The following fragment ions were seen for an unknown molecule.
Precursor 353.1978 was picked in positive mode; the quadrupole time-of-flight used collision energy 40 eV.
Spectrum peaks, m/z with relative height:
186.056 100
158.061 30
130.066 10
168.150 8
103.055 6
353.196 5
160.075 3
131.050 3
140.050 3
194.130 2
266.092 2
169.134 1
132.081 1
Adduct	[M+H]+
Precursor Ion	C20H25N4O2+
Fragments	186.056 C11H8NO2+, 158.061 C10H8NO+, 130.066 C9H8N+
Formula	C20H24N4O2
Rdbe	11
Groups	amide, pyridine, furan, pyrazole
Smiles	Cc1nc(-c2ccco2)ccc1C(=O)Nc1cc(CC(C)(C)C)nn1C
